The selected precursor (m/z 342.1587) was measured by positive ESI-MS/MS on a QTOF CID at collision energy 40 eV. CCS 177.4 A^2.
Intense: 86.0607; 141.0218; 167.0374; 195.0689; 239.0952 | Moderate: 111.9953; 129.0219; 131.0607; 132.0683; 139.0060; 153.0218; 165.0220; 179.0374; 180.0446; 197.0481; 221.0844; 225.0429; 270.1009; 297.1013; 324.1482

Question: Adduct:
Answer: [M+H]+
Question: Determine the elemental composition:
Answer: C16H24ClN3O3
Question: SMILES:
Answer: CN(C)C(=O)COCC1CN(c2ccc(Cl)cn2)CC(C)(C)O1
